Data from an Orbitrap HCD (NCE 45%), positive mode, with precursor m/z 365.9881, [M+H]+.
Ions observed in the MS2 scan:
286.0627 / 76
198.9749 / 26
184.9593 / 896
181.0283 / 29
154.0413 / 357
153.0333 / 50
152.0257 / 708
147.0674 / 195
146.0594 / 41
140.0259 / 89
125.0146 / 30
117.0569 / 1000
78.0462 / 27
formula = C16H13BrClNO2
groups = lactam, benzene ring, aryl chloride, aryl bromide
smiles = Cc1cccc(Cl)c1N1Cc2cc(Br)ccc2OCC1=O
